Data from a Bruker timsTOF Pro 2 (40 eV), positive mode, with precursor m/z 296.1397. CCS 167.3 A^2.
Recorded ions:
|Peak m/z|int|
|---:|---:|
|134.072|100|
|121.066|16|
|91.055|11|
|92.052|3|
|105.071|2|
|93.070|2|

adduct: [M+H]+
candidate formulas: C17H17N3O2 (+1.2 ppm), C12H23FNO4P (-8.3 ppm), C11H22ClN3O4 (+8.6 ppm), C10H22N3O5P (+9.2 ppm); 23 CHNOPSFCl formulas within 10 ppm
formula: C17H17N3O2
fragments: 134.072 C7H8N3+; 121.066 C8H9O+; 91.055 C7H7+
diagnostic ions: 91.055 = benzyl/tropylium
groups: amide, methoxy, benzene ring, imidazole
smiles: COc1ccccc1CCC(=O)Nc1nc2ccccc2[nH]1
